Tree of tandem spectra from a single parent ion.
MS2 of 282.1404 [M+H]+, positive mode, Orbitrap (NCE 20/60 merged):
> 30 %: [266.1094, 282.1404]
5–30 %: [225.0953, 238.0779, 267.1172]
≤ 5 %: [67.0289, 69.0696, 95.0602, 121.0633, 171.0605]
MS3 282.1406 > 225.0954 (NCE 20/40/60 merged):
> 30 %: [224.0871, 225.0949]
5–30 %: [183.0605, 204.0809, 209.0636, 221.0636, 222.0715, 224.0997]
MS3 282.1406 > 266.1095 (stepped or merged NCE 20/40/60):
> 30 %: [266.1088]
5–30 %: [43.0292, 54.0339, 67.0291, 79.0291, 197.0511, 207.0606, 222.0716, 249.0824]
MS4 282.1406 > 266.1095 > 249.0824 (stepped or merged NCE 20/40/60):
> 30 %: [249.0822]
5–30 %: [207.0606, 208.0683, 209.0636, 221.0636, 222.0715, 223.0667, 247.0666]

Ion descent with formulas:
C17H17FN3+ -(CH4)-> C16H13FN3+ -(H3N)-> C16H10FN2+
Formula: C17H16FN3
Smiles: CC(C)c1cc(-c2ccc(F)c3ccccc23)nc(N)n1
